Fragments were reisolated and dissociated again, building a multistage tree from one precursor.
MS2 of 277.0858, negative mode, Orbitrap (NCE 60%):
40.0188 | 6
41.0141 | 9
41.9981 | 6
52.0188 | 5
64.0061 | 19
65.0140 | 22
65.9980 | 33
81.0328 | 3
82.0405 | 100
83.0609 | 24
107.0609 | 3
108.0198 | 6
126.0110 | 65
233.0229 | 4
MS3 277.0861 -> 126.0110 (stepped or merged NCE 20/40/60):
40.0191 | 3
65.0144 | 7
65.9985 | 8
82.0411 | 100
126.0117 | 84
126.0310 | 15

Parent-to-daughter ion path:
C13H14ClN4O- -(C7H9N3O)-> C6H5ClN-
{"adduct": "[M-H]-", "formula": "C13H15ClN4O", "smiles": "CC(C)n1ncc(C(=O)Nc2ccc(Cl)cc2)c1N"}
